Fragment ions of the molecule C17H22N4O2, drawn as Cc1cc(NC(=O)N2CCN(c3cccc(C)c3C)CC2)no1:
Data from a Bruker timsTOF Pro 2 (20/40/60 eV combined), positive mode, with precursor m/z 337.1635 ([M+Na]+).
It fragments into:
ProductMz, relative abundance
147.0171, 100
156.1384, 17
213.1369, 86
337.1642, 83
CCS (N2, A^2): 194.8
